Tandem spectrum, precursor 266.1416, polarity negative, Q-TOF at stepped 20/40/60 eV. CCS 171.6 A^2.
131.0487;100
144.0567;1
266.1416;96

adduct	[M-H]-
formula	C15H17N5
name	N-{[6-(dimethylamino)pyridin-2-yl]methyl}-1H-1,3-benzodiazol-2-amine
smiles	CN(C)c1cccc(CNc2nc3ccccc3[nH]2)n1
